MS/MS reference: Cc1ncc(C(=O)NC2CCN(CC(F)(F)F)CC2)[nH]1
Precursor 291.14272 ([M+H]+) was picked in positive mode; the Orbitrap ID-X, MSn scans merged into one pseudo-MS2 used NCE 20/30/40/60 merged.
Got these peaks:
**+++, >30%** 166.08384 [C7H11F3N+] 291.14320 [C12H18F3N4O+]
**++, 5-30%** 54.03379 [C3H4N+] 55.05415 [C4H7+] 110.02113 [C3H3F3N+] 138.05247 [C5H7F3N+]
**+, <5%** 67.05413 [C5H7+]
